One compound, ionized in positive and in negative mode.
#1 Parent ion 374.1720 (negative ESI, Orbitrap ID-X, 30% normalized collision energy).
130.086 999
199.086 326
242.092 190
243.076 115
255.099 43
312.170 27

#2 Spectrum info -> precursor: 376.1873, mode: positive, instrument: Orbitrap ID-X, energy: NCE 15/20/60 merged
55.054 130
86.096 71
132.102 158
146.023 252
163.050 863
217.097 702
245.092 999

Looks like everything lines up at 375.1793 from 374.1720 as [M-H]-; 375.1800 from 376.1873 as [M+H]+ neutral.
Assigned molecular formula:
C19H25N3O5
What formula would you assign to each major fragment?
from the [M+H]+ precursor, 245.092 C13H13N2O3+, 217.097 C12H13N2O2+, 163.050 C8H7N2O2+, 146.023 C8H4NO2+, 132.102 C6H14NO2+
Candidate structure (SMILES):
CCC(C)C(NC(=O)C(C(C)C)n1c(=O)[nH]c2ccccc2c1=O)C(=O)O
Identify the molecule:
EiM07-17671
